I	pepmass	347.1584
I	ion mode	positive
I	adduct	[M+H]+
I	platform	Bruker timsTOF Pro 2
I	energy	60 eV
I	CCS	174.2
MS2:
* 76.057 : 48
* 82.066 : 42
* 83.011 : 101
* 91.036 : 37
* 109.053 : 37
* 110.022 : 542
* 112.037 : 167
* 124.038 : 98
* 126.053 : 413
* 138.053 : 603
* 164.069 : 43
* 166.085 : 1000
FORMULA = C16H21F3N2O3
SMILES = C(N1CCCC(C(=O)N2CCOC(c3ccco3)C2)C1)C(F)(F)F
